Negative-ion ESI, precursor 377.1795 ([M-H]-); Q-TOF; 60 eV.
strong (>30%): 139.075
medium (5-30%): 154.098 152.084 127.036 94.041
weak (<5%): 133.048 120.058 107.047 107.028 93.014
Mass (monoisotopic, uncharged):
378.1867
Candidate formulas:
C19H24F2N4O2 (+0.1 ppm), C25H22N4 (+6.2 ppm), C13H27ClN8O3 (-7.1 ppm); 69 CHNOPSFCl formulas within 10 ppm
Which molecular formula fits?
C19H24F2N4O2
What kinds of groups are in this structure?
methoxy, urea, benzene ring, piperidine, pyrazole, aryl fluoride
Best-matching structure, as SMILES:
COCCc1cc(NC(=O)N2CCCC(c3cc(F)ccc3F)C2)n(C)n1
Name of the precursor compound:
3-(2,5-difluorophenyl)-N-[3-(2-methoxyethyl)-1-methyl-1H-pyrazol-5-yl]piperidine-1-carboxamide
